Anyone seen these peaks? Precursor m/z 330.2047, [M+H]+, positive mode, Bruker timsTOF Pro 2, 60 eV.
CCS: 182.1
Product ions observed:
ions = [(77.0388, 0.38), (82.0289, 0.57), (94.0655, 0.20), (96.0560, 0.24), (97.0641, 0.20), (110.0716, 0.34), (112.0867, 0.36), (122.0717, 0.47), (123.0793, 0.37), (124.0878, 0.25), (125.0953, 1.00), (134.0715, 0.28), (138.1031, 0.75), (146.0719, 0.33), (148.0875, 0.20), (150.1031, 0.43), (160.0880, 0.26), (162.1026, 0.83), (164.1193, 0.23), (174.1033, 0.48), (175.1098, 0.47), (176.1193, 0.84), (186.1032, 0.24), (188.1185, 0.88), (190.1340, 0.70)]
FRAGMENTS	188.1185 C11H14N3+, 176.1193 C10H14N3+, 162.1026 C9H12N3+
FORMULA	C16H23N7O
RDBE	9
GROUPS	amide; pyrrolidine
SMILES	C1(C2CN(C(=O)c3cnnn3C)CC2c2nc(C(C)C)n[nH]2)CC1
